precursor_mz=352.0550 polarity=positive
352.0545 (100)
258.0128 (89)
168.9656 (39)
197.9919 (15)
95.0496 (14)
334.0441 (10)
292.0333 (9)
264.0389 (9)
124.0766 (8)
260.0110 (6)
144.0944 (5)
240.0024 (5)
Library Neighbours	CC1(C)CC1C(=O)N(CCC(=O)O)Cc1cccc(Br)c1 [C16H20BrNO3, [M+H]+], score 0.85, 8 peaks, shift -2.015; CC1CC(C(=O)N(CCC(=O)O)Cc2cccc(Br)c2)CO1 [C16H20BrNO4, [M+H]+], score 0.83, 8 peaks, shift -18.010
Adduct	[M+H]+
Neutral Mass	351.0470
Formula	C16H18BrNO3
Groups	carboxylic acid; amide; benzene ring; aryl bromide
Smiles	O=C(O)CCN(Cc1cccc(Br)c1)C(=O)C1CC12CC2
Instrument	Bruker timsTOF Pro 2
Collision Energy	20 eV
Ccs	171.8
